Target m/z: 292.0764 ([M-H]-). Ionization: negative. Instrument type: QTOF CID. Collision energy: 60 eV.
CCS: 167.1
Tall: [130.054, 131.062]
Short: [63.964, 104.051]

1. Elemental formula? C13H15N3O3S
2. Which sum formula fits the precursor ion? C13H14N3O3S-
3. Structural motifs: amide, sulfone, benzene ring, pyrazole
4. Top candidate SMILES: N1(C(=O)c2n[nH]c3ccc(C)cc23)CCS(=O)(=O)CC1
